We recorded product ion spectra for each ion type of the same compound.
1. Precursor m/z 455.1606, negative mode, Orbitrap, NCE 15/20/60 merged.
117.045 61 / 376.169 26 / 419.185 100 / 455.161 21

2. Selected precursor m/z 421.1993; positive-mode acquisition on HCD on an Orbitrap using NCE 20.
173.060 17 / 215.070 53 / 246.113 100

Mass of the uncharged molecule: 420.1912 from 455.1606 as [M+Cl]-, 420.1920 from 421.1993 as [M+H]+.
1. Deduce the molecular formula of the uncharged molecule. C22H24N6O3
2. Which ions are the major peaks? from the [M+Cl]- precursor, 419.185 C22H23N6O3-
3. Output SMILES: n1nnc(CNC(=O)C2CCC(=O)N(C)C2c2ccc(OC)cc2)n1-c1ccccc1
